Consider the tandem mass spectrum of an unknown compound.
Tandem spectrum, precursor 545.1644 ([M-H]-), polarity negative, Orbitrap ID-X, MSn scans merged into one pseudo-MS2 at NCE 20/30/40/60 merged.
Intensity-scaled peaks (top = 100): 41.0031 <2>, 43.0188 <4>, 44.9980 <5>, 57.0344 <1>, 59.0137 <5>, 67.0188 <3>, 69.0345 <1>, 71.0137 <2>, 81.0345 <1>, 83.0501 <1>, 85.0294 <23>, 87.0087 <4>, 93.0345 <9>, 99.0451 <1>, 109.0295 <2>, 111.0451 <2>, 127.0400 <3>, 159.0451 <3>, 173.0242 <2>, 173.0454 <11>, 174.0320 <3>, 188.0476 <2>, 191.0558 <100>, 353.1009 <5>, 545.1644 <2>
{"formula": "C27H30O12", "smiles": "COc1cc(C2Oc3c(OC)cc(C=CC(=O)OC4CC(O)(C(=O)O)CC(O)C4O)cc3C2CO)ccc1O"}
